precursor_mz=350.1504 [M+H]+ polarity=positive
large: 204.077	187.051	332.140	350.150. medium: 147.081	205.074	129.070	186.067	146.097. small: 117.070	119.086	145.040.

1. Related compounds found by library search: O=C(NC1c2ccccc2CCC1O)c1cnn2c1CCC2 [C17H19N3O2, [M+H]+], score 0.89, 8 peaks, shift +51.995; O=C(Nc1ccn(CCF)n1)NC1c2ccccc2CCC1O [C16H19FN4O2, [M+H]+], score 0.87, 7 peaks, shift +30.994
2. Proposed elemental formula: C20H19N3O3
3. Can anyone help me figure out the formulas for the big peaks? 332.140 C20H18N3O2+, 204.077 C10H10N3O2+, 187.051 C10H7N2O2+, 186.067 C10H8N3O+, 147.081 C10H11O+, 146.097 C10H12N+, 129.070 C10H9+
4. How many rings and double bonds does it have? 13
5. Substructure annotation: amide, alcohol, benzene ring, pyridine
6. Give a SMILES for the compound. C(=O)(NC1c2ccccc2CCC1O)c1c(-c2ccccn2)noc1C
7. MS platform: Bruker timsTOF Pro 2
8. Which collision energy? 20 eV
9. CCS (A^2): 183.0
